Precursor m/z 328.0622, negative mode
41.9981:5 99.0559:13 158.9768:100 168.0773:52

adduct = [M-H]-
formula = C14H17Cl2N3O2
fragments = 168.0773 C7H10N3O2-; 158.9768 C7H5Cl2-; 99.0559 C4H7N2O-; 41.9981 CNO-
smiles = C1CNC(=O)CN1C(=O)NC(C)Cc1ccc(Cl)cc1Cl
instrument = Orbitrap ID-X
collision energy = 20% (normalized)
